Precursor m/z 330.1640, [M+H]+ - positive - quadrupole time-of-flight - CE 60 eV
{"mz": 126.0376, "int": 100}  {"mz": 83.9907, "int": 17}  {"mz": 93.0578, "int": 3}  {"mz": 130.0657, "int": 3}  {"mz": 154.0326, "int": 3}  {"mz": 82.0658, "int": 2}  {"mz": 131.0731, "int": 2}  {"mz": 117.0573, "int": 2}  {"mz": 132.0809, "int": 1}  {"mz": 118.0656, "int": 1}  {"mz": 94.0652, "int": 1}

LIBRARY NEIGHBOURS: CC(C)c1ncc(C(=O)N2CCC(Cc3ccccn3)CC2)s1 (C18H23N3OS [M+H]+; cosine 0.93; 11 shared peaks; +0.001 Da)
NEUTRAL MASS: 329.1562
FORMULA: C18H23N3OS
SMILES: CCCc1ncc(C(=O)N2CCC(Cc3ccccn3)CC2)s1
